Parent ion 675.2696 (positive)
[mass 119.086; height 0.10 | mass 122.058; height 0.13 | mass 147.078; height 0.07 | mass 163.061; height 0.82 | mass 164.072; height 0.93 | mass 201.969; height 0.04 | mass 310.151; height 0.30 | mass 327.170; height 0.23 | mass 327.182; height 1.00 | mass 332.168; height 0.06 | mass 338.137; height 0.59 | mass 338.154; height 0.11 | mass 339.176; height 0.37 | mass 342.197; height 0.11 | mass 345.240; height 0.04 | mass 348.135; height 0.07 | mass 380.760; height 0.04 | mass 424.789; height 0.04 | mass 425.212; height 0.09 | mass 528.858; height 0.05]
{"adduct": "[2M+H]+", "formula": "C20H19NO4", "rdbe": "12", "groups": "ester, lactam, benzene ring", "smiles": "O=C1CCc2cc(OC(=O)COc3ccc4c(c3)CCC4)ccc2N1", "instrument": "Bruker timsTOF Pro 2", "collision_energy": "60 eV", "ccs": "282.7"}
